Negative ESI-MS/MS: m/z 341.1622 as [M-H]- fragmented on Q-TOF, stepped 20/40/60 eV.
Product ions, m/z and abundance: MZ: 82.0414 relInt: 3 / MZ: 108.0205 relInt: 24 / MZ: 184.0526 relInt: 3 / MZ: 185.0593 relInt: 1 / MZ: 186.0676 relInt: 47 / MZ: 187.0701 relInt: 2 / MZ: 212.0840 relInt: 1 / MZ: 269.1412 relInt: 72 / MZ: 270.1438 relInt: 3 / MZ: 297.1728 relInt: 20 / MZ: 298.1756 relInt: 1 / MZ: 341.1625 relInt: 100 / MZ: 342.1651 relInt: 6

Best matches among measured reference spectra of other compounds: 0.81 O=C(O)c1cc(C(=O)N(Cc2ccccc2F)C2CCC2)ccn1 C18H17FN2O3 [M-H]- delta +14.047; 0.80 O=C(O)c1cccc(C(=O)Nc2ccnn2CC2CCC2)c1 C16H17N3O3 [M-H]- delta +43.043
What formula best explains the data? C18H22N4O3
Fragmentation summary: 297.1728 C17H21N4O-; 269.1412 C15H17N4O-; 186.0676 C10H8N3O-; 108.0205 C4H2N3O-
What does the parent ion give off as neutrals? CO2 (carbon dioxide) to 297.1728
Proposed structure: CCN1CCC(n2nccc2NC(=O)c2cccc(C(=O)O)c2)CC1
